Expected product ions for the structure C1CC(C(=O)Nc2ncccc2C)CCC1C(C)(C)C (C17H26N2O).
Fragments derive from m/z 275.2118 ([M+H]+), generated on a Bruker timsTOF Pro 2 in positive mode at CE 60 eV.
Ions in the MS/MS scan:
m/z,RelativeIntensity (%)
65.0390,8
83.0856,6
92.0501,100
109.0768,76
CCS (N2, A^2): 173.6
